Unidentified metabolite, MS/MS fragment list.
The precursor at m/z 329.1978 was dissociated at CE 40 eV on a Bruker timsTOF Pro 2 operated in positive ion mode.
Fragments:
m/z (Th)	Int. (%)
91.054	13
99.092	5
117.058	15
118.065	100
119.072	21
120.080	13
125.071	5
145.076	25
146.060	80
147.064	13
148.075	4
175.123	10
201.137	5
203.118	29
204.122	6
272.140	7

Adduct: [M+H]+
Formula: C18H24N4O2
Smiles: CCCCc1noc(CNc2cc(C(=O)NC3CC3)ccc2C)n1
